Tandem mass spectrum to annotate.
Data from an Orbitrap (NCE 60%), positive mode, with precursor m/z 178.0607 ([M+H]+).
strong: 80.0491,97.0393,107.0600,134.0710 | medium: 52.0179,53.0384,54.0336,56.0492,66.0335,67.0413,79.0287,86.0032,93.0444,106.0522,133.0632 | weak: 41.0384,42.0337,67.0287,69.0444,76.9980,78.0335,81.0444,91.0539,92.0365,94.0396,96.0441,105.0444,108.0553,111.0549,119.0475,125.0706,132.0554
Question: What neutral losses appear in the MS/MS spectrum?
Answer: CO2 (carbon dioxide) to 134.0710
Question: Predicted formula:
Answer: C8H7N3O2
Question: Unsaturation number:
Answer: 7
Question: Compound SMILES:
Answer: Cc1cn2ccnc(C(=O)O)c2n1
Question: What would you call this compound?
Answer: 2-methylimidazo[1,2-a]pyrazine-8-carboxylic acid
